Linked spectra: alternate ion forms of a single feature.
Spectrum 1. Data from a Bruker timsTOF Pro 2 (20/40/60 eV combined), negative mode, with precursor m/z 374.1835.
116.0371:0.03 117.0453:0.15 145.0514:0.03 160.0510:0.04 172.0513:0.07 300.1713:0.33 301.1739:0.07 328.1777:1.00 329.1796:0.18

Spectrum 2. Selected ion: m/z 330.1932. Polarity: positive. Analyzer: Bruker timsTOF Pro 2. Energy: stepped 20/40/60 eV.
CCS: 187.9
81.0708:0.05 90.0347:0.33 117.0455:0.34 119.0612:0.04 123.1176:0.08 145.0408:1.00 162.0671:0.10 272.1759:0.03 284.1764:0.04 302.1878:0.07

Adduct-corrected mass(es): 329.1853 from 374.1835 as [M+HCOO]-; 329.1859 from 330.1932 as [M+H]+.
Question: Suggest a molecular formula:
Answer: C17H23N5O2
Question: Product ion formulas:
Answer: from the [M+HCOO]- precursor, 328.1777 C17H22N5O2-
Question: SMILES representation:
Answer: CC1(C)CCC(CCNC(=O)c2cccc(-n3cnnn3)c2)OC1
